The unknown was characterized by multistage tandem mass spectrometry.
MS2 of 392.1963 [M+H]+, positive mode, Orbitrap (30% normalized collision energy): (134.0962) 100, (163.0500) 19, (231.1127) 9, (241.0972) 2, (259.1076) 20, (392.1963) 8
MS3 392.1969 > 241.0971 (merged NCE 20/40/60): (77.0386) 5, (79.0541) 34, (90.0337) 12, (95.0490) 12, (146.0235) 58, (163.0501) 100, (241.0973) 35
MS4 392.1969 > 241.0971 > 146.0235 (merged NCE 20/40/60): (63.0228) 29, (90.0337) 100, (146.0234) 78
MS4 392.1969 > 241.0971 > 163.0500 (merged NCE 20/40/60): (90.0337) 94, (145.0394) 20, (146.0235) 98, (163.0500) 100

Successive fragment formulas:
C23H26N3O3+ -(C9H13NO)-> C14H13N2O2+ -(C6H9N)-> C8H4NO2+
C23H26N3O3+ -(C9H13NO)-> C14H13N2O2+ -(C6H6)-> C8H7N2O2+
Give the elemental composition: C23H25N3O3
Annotation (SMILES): O=C(CCCCCn1c(=O)[nH]c2ccccc2c1=O)N1CCc2ccccc2C1
